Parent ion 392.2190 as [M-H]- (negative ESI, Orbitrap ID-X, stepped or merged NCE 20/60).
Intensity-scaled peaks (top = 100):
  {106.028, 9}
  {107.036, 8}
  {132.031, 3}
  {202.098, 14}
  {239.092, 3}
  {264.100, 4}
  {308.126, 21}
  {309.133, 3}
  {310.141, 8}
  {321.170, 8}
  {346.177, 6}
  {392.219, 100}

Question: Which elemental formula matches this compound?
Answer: C21H27N7O
Question: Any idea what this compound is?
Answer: Reversine
Question: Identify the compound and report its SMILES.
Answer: c1nc2nc(Nc3ccc(N4CCOCC4)cc3)nc(NC3CCCCC3)c2[nH]1
